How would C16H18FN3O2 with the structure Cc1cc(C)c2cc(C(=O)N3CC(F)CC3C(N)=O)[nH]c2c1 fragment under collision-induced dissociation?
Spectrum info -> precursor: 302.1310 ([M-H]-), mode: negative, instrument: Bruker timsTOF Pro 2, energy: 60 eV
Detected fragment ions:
129.059(4)  143.074(30)[C10H9N-]  144.082(100)[C10H10N-]  154.054(3)[C10H6N2-]  168.069(25)[C11H8N2-]  169.078(67)[C11H9N2-]  221.108(2)[C15H13N2-]
